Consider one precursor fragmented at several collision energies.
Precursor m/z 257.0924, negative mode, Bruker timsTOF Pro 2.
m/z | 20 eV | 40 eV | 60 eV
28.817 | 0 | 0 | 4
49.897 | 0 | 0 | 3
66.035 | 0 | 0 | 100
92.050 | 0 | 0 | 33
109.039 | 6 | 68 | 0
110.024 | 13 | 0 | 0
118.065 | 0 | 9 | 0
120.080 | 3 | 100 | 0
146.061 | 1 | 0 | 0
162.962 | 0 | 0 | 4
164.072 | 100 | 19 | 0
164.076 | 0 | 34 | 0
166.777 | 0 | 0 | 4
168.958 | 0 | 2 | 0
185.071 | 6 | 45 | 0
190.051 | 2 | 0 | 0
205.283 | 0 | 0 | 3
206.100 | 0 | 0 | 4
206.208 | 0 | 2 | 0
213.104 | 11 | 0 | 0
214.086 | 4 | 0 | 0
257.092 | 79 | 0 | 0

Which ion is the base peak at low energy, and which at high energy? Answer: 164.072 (C9H10NO2-) and 66.035 (C4H4N-), respectively.
Q: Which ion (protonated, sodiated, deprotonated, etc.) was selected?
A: [M-H]-
Q: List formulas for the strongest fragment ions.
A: 213.104 C13H13N2O-, 185.071 C11H9N2O-, 164.072 C9H10NO2-, 120.080 C8H10N-, 109.039 C5H5N2O-, 92.050 C6H6N-, 66.035 C4H4N-
Q: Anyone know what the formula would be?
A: C14H14N2O3
Q: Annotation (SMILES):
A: O=C(O)CCc1ccc(NC(=O)c2ccc[nH]2)cc1
Q: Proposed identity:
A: 3-[4-(1H-pyrrole-2-amido)phenyl]propanoic acid
